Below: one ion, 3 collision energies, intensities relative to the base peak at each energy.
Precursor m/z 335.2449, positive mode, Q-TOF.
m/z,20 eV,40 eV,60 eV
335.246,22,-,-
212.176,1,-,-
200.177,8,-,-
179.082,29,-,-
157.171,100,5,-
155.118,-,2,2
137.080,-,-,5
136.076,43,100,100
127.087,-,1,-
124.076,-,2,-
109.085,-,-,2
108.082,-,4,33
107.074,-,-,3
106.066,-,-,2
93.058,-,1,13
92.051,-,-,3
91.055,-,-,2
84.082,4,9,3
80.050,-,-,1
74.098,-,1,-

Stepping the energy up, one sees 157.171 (C9H21N2+) lose its lead to 136.076 (C8H10NO+).
Adduct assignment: [M+H]+. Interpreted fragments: 179.082 C9H11N2O2+; 157.171 C9H21N2+; 136.076 C8H10NO+; 108.082 C7H10N+; 93.058 C6H7N+. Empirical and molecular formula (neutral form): C18H30N4O2. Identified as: 4-(diethylamino)-N-[(4,6-dimethyl-2-oxo-1,2-dihydropyridin-3-yl)methyl]piperidine-1-carboxamide. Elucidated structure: CCN(CC)C1CCN(C(=O)NCc2c(C)cc(C)[nH]c2=O)CC1.
